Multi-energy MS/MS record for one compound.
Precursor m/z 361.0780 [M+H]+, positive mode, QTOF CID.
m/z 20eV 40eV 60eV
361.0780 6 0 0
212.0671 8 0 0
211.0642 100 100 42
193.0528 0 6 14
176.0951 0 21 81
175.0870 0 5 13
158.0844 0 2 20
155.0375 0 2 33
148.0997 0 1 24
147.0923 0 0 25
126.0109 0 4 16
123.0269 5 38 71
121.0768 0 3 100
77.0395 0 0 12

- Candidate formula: C18H17ClN2O2S
- Structure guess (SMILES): O=C(CSc1ccccc1)Nc1cc(N2CCCC2=O)ccc1Cl
- Chemical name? N-[2-chloro-5-(2-oxopyrrolidin-1-yl)phenyl]-2-(phenylsulfanyl)acetamide
